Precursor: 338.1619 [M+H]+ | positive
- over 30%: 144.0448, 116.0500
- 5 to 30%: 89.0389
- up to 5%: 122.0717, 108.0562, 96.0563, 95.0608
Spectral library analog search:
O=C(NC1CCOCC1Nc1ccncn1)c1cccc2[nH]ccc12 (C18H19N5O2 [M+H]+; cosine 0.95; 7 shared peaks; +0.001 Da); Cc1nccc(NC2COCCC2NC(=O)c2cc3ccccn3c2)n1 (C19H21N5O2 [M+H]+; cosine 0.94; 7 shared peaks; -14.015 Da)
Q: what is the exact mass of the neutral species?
337.1539
Molecular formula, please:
C18H19N5O2
Peak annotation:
144.0448 C9H6NO+, 116.0500 C8H6N+, 108.0562 C5H6N3+, 96.0563 C4H6N3+
Proposed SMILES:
O=C(NC1CCOCC1Nc1ccncn1)c1cc2ccccn2c1
MS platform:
Bruker timsTOF Pro 2
Collision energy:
60 eV
Collision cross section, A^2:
188.0
